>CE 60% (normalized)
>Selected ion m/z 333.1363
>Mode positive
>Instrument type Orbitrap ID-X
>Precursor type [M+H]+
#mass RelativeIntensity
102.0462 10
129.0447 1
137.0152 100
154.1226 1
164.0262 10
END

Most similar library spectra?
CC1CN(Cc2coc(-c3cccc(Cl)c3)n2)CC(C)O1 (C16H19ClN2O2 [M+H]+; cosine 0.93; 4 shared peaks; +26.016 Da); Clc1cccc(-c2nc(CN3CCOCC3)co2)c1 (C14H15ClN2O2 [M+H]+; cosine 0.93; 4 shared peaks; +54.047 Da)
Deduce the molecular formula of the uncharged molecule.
C18H21ClN2O2
Predicted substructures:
tertiary amine; benzene ring; morpholine; aryl chloride
Give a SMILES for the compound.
Clc1ccc(-c2nc(CN3CCOC4CCCCC43)co2)cc1
